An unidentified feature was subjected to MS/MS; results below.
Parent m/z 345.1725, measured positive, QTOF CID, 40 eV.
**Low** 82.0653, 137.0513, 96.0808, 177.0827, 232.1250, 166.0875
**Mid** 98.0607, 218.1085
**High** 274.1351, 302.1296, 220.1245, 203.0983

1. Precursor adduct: [M+H]+
2. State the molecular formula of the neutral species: C18H21FN4O2
3. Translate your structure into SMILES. CN1CC(C(=O)N2CCC(c3nc4c(F)cccc4[nH]3)CC2)CC1=O
